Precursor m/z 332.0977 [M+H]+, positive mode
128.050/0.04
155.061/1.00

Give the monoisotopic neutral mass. 331.0892
Which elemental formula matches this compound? C18H13N5S
Proposed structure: [nH]1c(SCc2cn3ccccc3c2C#N)nnc1-c1ccccc1
What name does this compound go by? 2-{[(5-phenyl-4H-1,2,4-triazol-3-yl)sulfanyl]methyl}indolizine-1-carbonitrile
MS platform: Bruker timsTOF Pro 2
Which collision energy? 40 eV
Collision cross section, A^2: 177.7
